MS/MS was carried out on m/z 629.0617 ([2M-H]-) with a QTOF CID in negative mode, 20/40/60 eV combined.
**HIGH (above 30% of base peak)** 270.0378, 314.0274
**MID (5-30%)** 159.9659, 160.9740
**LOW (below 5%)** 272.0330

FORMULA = C11H13N3O4S2
NAME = 3-methyl-5-[methyl(1-methyl-1H-pyrazol-3-yl)sulfamoyl]thiophene-2-carboxylic acid
SMILES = Cc1cc(S(=O)(=O)N(C)c2ccn(C)n2)sc1C(=O)O
